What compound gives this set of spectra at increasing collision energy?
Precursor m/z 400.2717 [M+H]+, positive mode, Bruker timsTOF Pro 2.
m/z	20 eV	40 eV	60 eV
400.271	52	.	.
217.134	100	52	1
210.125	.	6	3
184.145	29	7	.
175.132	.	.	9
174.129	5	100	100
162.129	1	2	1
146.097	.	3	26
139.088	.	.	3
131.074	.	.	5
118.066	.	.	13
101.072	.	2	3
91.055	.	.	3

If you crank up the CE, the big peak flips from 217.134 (C13H17N2O+) to 174.129 (C12H16N+).
fragments	217.134 C13H17N2O+; 184.145 C9H18N3O+; 174.129 C12H16N+; 146.097 C10H12N+; 118.066 C8H8N+
formula	C22H33N5O2
smiles	O=C(NCc1ccccc1N1CCCCC1)N1CCC(N2CCCNC2=O)CC1
